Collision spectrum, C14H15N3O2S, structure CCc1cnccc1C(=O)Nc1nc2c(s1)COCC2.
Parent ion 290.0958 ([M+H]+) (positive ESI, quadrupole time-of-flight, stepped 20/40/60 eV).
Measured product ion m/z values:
77.0390 7
106.0654 52
108.0809 9
127.0327 18
134.0606 66
157.0432 9
260.0857 25
290.0967 100
